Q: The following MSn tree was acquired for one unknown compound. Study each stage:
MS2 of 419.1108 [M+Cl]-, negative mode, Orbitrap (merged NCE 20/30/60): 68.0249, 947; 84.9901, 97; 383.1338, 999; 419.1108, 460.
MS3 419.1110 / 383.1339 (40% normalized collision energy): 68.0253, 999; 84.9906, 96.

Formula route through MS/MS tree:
C17H19ClF3N4O3-, minus ClH gives C17H18F3N4O3-
Question: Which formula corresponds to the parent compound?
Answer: C17H19F3N4O3
Question: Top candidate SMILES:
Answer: O=C(CCn1ccnn1)NC1(c2cccc(OC(F)(F)F)c2)CCOCC1
